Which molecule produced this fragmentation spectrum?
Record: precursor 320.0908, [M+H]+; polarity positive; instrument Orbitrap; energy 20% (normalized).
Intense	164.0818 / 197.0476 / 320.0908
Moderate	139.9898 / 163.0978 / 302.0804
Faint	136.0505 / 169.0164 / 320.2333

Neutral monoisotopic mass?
319.0836
Any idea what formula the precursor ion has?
C14H15ClN5O2+
Propose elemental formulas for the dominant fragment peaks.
302.0804 C14H13ClN5O+; 197.0476 C9H10ClN2O+; 164.0818 C8H10N3O+; 163.0978 C8H11N4+; 139.9898 C6H3ClNO+; 136.0505 C6H6N3O+
Annotation, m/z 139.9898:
C6H3ClNO+
List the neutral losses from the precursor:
H2O (water) to 302.0804
Formula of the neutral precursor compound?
C14H14ClN5O2
IHD?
10
Which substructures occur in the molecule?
amide; pyridine; aryl chloride
Assigned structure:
O=C(NCCCNC(=O)c1cccnc1Cl)c1cnccn1
